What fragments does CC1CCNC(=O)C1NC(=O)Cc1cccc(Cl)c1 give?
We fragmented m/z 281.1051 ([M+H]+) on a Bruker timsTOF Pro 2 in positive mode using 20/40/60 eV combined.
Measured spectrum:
MID-SIZE PEAKS, 5-30%: m/z 111.092 [C6H11N2+],112.076 [C6H10NO+],281.104 [C14H18ClN2O2+]
BIG PEAKS, >30%: m/z 84.081 [C5H10N+],125.016 [C7H6Cl+],129.103 [C6H13N2O+]
